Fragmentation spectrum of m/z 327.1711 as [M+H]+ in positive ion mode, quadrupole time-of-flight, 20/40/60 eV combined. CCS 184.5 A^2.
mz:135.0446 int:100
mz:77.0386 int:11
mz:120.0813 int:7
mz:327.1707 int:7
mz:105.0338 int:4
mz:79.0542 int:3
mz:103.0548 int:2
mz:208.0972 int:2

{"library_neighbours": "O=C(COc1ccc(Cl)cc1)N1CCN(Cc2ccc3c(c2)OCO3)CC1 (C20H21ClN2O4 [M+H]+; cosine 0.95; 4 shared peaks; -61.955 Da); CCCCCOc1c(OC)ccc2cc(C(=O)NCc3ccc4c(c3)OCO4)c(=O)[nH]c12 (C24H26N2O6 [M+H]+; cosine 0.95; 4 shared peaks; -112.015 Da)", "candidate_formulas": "C19H22N2O3 (+2.4 ppm), C9H20F2N8O3 (+3.6 ppm), C13H24F2N2O5 (-4.6 ppm), C14H28FO5P (-6.2 ppm); 40 CHNOPSFCl formulas within 10 ppm", "formula": "C19H22N2O3", "smiles": "CN(Cc1ccc2c(c1)OCO2)C(=O)CC(N)Cc1ccccc1"}
